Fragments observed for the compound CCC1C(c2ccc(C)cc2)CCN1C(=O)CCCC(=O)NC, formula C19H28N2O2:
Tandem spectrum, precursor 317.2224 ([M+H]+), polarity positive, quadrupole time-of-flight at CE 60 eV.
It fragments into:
strong (>30%): 91.0544 [C7H7+] 100.0759 [C5H10NO+] 105.0701 [C8H9+] 116.0619 [C9H8+] 131.0858 [C10H11+]
medium (5-30%): 77.0387 [C6H5+] 79.0540 [C6H7+] 98.0601 [C5H8NO+] 103.0542 [C8H7+] 115.0544 [C9H7+] 119.0858 [C9H11+] 128.0640 [C10H8+] 129.0702 [C10H9+] 130.0773 [C10H10+] 143.0858 [C11H11+] 145.1016 [C11H13+]
